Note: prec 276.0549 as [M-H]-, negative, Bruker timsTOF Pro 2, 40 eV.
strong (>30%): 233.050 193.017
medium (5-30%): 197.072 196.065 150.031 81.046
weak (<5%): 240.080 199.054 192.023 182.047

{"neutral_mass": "277.0618", "precursor_ion": "C13H11ClN3O2-", "fragments": "240.080 C13H10N3O2-; 150.031 C6H4N3O2-; 81.046 C4H5N2-", "neutral_losses": "ClH (hydrogen chloride) to 240.080", "formula": "C13H12ClN3O2", "rdbe": "9", "groups": "amide, benzene ring, pyrimidine, aryl chloride", "name": "2-chloro-3-methyl-N-(6-methyl-2-oxo-1,2-dihydropyrimidin-4-yl)benzamide", "smiles": "[nH]1c(C)cc(NC(=O)c2cccc(C)c2Cl)nc1=O"}
